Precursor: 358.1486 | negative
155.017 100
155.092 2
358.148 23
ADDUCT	[M-H]-
NEUTRAL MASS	359.1555
FORMULA	C20H25NO3S
FRAGMENTS	155.017 C7H7O2S-
SMILES	CCc1cccc(CC)c1NC(=O)CCS(=O)(=O)c1ccc(C)cc1
INSTRUMENT	Bruker timsTOF Pro 2
COLLISION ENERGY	20 eV
CCS	186.2
